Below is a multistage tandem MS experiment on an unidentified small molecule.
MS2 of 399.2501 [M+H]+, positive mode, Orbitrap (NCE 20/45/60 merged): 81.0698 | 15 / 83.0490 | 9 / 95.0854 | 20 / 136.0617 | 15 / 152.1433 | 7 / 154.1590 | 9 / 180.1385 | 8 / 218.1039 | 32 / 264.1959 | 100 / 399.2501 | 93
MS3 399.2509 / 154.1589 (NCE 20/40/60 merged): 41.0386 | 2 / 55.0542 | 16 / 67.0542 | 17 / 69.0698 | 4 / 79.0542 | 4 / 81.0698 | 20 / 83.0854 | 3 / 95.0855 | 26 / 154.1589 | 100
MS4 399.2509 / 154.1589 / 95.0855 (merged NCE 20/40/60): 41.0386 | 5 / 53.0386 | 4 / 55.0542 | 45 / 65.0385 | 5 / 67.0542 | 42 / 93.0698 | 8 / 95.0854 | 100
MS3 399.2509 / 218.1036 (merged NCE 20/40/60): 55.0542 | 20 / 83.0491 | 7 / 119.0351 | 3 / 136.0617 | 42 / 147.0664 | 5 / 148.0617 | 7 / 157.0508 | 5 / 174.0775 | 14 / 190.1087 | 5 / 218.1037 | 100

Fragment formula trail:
C21H31N6O2+, minus C11H11N5O2 gives C10H20N+, minus C3H9N gives C7H11+
C21H31N6O2+, minus C11H19NO gives C10H12N5O+
{"formula": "C21H30N6O2", "smiles": "Nc1ncnc2c1ncn2CC1CCC(C(=O)N2CCCC3(CCCCC3)C2)O1"}
